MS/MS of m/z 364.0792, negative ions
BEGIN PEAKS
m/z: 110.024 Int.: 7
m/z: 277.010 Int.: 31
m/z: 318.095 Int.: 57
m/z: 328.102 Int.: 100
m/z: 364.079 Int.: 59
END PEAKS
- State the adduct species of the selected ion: [M+Cl]-
- Based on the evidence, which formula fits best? C13H14F3N5O2
- Any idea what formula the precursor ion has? C13H14ClF3N5O2-
- What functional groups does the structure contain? urea; pyridine; morpholine; trifluoromethyl
- SMILES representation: O=C(NCc1nnc2cc(C(F)(F)F)ccn12)N1CCOCC1
- MS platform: Orbitrap ID-X
- Collision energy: 20% (normalized)
